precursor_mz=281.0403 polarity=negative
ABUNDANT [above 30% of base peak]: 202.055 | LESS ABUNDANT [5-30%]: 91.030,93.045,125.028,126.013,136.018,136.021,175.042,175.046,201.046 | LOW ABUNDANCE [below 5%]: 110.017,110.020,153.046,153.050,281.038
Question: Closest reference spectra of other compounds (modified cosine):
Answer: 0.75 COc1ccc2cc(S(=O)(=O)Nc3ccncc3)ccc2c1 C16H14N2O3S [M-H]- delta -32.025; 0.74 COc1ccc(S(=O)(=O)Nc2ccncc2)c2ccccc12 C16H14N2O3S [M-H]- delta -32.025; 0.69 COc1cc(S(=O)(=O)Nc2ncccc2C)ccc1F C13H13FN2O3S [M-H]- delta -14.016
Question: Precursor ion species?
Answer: [M-H]-
Question: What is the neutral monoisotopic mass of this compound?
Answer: 282.0474
Question: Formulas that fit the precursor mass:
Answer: C12H11FN2O3S (+0.5 ppm), C13H15O3PS (-1.3 ppm), C13H12FO4P (+6.6 ppm), C9H10ClF3N4O (-6.9 ppm), C12H11F5S (-9.2 ppm); 55 CHNOPSFCl formulas within 10 ppm
Question: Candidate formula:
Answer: C12H11FN2O3S
Question: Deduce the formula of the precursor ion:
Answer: C12H10FN2O3S-
Question: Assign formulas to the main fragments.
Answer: 93.045 C5H5N2-, 91.030 C5H3N2-
Question: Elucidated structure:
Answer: c1cc(S(=O)(=O)Nc2ccccn2)cc(OC)c1F
Question: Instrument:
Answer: Bruker timsTOF Pro 2
Question: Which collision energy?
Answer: 40 eV
Question: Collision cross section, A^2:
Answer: 159.5
